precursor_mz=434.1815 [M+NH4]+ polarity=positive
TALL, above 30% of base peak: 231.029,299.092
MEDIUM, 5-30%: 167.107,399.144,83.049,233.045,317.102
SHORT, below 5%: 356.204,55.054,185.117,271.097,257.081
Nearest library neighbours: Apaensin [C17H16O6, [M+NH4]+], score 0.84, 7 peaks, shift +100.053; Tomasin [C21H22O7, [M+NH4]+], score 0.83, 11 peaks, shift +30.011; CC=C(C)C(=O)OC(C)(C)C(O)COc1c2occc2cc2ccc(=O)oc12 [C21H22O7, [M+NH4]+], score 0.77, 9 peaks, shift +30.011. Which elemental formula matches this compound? C22H24O8. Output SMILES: CC=C(C)C(=O)OC(COc1c2occc2c(OC)c2ccc(=O)oc12)C(C)(C)O. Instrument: Orbitrap ID-X. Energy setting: NCE 20%.
